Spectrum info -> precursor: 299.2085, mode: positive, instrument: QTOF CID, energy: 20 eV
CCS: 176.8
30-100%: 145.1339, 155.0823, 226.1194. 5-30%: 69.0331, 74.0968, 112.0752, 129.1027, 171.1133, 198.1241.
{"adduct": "[M+H]+", "candidate_formulas": "C14H26N4O3 (+2.5 ppm), C9H27ClN8O (+5.3 ppm), C12H23FN8 (-5.9 ppm), C14H29ClF2N2 (+8.4 ppm); 9 CHNOPSFCl formulas within 10 ppm", "formula": "C14H26N4O3", "smiles": "CCC(C)NC(=O)C(C)NC(=O)NCCNC(=O)C1CC1"}
